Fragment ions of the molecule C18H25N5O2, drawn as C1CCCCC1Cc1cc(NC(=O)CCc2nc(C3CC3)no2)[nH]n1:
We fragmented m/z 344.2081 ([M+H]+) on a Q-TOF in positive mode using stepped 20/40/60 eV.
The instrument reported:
83.0608:14 84.0447:8 84.0559:10 137.0713:15 165.0664:44 180.1501:100 216.1500:23 344.2087:88
